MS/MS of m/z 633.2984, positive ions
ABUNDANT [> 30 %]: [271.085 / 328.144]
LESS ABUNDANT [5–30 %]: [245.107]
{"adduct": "[2M+Na]+", "formula": "C16H20FN3O2", "groups": "lactam; urea; benzene ring; aryl fluoride", "smiles": "Cc1ccc(F)c(N2CCCC(NC(=O)NC3CC3)C2=O)c1", "instrument": "Bruker timsTOF Pro 2", "collision_energy": "60 eV", "ccs": "243.2"}
